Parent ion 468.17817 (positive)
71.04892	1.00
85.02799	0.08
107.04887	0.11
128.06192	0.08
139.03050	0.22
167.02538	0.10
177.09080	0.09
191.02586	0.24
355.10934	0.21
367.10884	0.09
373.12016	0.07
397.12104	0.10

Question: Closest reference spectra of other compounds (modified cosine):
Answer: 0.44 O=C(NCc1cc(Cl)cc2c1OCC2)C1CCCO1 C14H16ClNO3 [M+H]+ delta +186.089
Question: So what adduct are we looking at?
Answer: [M+NH4]+
Question: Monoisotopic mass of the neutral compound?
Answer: 450.1445
Question: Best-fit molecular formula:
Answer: C23H27ClO7
Question: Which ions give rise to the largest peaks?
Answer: 397.12104 C23H22ClO4+, 367.10884 C22H20ClO3+, 355.10934 C21H20ClO3+, 191.02586 C11H8ClO+, 167.02538 C9H8ClO+, 139.03050 C8H8Cl+, 107.04887 C7H7O+, 71.04892 C4H7O+
Question: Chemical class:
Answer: Organic oxygen compounds > Organooxygen compounds > Carbohydrates and carbohydrate conjugates
Question: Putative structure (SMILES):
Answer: OCC1OC(c2ccc(Cl)c(Cc3ccc(OC4CCOC4)cc3)c2)C(O)C(O)C1O
Question: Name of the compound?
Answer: Empagliflozin
Question: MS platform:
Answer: Orbitrap ID-X, MSn scans merged into one pseudo-MS2
Question: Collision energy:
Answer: NCE 15/20/40/60 merged
